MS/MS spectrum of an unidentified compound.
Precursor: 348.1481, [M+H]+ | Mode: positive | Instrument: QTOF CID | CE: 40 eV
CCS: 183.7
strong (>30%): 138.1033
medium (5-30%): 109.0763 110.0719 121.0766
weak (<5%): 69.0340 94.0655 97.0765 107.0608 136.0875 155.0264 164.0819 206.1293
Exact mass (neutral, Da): 347.1401. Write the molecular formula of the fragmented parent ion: C18H23ClN3O2+. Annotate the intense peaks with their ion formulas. 164.0819 C8H10N3O+, 138.1033 C7H12N3+, 121.0766 C7H9N2+, 110.0719 C5H8N3+, 109.0763 C6H9N2+. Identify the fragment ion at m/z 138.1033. C7H12N3+. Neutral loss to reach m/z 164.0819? C10H13ClO. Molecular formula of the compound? C18H22ClN3O2. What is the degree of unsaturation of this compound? 9. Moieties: amide; benzene ring; pyrazole; aryl chloride. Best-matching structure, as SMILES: Cc1cc(OCCCC(=O)Nc2c3c(nn2C)CCC3)ccc1Cl. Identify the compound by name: 4-(4-chloro-3-methylphenoxy)-N-{2-methyl-2H,4H,5H,6H-cyclopenta[c]pyrazol-3-yl}butanamide.
